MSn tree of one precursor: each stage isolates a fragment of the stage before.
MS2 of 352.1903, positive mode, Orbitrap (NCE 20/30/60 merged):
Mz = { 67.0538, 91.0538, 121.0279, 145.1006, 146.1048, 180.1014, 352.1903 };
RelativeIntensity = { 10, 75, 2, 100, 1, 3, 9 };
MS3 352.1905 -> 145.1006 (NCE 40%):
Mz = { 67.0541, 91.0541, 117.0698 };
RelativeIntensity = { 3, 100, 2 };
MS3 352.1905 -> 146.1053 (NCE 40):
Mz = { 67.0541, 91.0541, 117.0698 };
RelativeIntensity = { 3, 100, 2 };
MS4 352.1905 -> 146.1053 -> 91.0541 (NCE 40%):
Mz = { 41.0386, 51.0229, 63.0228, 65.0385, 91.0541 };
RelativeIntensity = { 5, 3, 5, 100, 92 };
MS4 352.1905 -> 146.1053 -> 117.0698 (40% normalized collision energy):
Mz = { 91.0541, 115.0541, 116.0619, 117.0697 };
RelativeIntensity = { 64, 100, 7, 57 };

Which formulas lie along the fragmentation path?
C22H26NO3+ -(C11H13NO3)-> C11H13+
ADDUCT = [M+H]+
FORMULA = C22H25NO3
SMILES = CC(NC(=O)C1(c2ccccc2)CCCC1)C1COc2ccccc2O1
NAME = N-[1-(2,3-dihydro-1,4-benzodioxin-2-yl)ethyl]-1-phenylcyclopentanecarboxamide
